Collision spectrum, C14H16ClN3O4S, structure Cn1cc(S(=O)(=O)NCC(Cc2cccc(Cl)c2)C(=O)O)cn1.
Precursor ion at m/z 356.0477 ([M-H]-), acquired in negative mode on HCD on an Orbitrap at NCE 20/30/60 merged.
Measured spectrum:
strong (>30%): 77.965 160.018
medium (5-30%): 81.045 183.021 356.047
